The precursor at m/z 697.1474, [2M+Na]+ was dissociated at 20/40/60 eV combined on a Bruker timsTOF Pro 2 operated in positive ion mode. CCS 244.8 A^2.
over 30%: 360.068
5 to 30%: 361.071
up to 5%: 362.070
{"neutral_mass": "337.0784", "formula": "C16H16FNO4S"}
